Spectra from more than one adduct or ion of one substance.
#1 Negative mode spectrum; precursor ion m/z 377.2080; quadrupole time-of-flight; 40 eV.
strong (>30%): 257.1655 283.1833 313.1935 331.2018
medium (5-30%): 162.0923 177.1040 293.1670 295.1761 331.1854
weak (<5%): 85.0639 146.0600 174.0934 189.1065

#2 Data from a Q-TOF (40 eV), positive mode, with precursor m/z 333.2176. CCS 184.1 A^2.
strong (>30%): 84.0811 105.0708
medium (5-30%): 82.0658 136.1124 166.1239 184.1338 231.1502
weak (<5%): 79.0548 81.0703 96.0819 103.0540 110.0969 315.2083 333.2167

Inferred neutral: 332.2098 from 377.2080 as [M+HCOO]-, 332.2103 from 333.2176 as [M+H]+
formula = C19H28N2O3
fragments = from the [M+HCOO]- precursor, 331.2018 C19H27N2O3-; 313.1935 C19H25N2O2-; 283.1833 C18H23N2O-; 257.1655 C16H21N2O-; 177.1040 C10H13N2O-
smiles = Cc1ccc(CNC(=O)CN2CCCC2C2COCCC2O)cc1
